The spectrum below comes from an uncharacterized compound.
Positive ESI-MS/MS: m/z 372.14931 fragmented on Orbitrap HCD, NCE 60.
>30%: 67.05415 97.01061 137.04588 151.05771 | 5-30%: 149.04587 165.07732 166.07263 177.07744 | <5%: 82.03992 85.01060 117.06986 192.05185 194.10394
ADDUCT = [M+H]+
NEUTRAL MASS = 371.1416
PRECURSOR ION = C18H22N5O2S+
FORMULA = C18H21N5O2S
SMILES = n1ccn2c(CNC(=O)C3(c4cccs4)CCCC3)nnc2c1OCC
